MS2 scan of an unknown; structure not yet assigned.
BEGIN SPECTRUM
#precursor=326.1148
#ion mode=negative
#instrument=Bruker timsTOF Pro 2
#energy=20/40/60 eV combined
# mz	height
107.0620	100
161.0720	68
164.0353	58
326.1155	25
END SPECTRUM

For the [M-H]- case the neutral comes to 326.1148 + 1.0073 = 327.1221 Da.
53 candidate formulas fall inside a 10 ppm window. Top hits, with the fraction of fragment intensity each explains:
C17H17N3O4 +0.5 ppm, 100%
C10H17N9O2S -1.6 ppm, 100%
C14H18FN3O5 -3.0 ppm, 100%
C12H18ClN7O2 +3.1 ppm, 100%
C11H18N7O3P +3.7 ppm, 100%
Tie-break: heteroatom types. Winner C17H17N3O4 (+0.5 ppm, RDBE 11); runner-up C10H17N9O2S needs more element kinds.
Assigned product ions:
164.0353 C8H6NO3-, loss of C9H10N2O
161.0720 C9H9N2O-, loss of C8H7NO3
107.0620 C6H7N2-, loss of C11H9NO4
Fragments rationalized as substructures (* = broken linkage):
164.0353 *NC(=O)c1ccc2c(c1)OCO2
161.0720 *CCC(=O)Nc1cccc(C)n1
107.0620 *Nc1cccc(C)n1
Formula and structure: C17H17N3O4; Cc1cccc(NC(=O)CCNC(=O)c2ccc3c(c2)OCO3)n1
